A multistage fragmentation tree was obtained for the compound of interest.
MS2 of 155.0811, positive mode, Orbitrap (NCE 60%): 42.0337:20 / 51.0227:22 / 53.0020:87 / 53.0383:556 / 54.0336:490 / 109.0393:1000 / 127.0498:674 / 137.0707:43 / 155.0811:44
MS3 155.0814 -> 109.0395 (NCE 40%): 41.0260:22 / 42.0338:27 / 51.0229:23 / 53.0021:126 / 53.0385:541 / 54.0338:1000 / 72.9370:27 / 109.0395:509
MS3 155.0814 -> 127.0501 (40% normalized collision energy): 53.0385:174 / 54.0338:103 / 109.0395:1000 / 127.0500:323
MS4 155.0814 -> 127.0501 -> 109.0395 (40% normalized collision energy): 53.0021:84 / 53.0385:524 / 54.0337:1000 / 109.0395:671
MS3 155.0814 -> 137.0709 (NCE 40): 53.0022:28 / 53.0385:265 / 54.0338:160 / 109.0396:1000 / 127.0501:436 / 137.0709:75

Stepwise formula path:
C7H11N2O2+ -(C2H6O)-> C5H5N2O+
C7H11N2O2+ -(C2H4)-> C5H7N2O2+ -(H2O)-> C5H5N2O+
C7H11N2O2+ -(H2O)-> C7H9N2O+
ADDUCT	[M+H]+
FORMULA	C7H10N2O2
SMILES	CCn1nc(C(=O)O)cc1C
